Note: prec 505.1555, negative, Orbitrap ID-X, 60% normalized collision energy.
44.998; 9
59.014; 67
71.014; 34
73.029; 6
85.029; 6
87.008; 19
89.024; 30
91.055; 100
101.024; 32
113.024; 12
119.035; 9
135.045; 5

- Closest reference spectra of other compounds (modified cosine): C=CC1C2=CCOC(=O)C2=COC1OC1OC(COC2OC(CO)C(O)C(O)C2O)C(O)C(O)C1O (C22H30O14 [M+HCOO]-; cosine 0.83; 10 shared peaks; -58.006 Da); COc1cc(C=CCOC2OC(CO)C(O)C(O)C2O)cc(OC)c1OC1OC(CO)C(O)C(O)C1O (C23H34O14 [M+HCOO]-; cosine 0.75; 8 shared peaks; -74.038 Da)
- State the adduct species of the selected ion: [M+HCOO]-
- Monoisotopic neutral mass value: 460.1581
- Which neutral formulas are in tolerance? C33H20N2O (-0.6 ppm), C20H28O12 (-1.7 ppm), C15H30FN4O7PS (+3.5 ppm); 145 CHNOPSFCl formulas within 5 ppm
- Top-ranked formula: C20H28O12
- Which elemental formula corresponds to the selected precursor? C21H29O14-
- Which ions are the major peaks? 91.055 C7H7-; 71.014 C3H3O2-; 59.014 C2H3O2-
- Likely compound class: Carbohydrates and carbohydrate conjugates
- Assigned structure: O=C(Cc1ccccc1)OCC1OC(OC2OC(CO)C(O)C(O)C2O)C(O)C(O)C1O
